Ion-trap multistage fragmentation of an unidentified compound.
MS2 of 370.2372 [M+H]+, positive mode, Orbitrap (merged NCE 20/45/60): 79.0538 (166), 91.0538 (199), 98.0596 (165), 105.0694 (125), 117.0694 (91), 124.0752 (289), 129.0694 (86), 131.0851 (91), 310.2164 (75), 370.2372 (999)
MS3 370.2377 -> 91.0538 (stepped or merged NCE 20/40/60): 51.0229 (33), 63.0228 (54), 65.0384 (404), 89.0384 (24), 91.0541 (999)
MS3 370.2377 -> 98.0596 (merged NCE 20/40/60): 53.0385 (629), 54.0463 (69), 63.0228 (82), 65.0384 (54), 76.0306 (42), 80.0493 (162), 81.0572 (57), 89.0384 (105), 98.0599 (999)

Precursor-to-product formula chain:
C23H32NO3+ -(C16H25NO3)-> C7H7+
C23H32NO3+ -(C18H24O2)-> C5H8NO+
{"formula": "C23H31NO3", "smiles": "C#CC1(OC(C)=O)CCC2C3CCC4=CC(=NO)CCC4C3CCC21CC", "name": "Norgestimate"}
